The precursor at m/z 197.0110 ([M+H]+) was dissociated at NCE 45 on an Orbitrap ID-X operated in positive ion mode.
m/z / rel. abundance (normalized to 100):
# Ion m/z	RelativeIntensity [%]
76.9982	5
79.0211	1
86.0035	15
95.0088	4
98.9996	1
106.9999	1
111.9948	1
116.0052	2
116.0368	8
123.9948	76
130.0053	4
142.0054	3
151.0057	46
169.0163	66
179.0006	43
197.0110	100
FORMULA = C8H5ClN2O2
SMILES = Clc1ccc2c(C(=O)O)ncn2c1
